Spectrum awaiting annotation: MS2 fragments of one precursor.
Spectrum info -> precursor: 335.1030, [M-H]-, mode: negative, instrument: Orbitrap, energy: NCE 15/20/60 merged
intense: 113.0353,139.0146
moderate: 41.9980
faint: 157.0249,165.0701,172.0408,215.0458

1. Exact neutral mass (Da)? 336.1110
2. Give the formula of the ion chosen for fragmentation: C19H15N2O4-
3. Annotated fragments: 139.0146 C5H3N2O3-, 113.0353 C4H5N2O2-, 41.9980 CNO-
4. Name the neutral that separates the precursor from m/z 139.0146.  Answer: C14H12O
5. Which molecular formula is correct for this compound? C19H16N2O4
6. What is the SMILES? N#CCC(NC(=O)OCC1c2ccccc2-c2ccccc21)C(=O)O
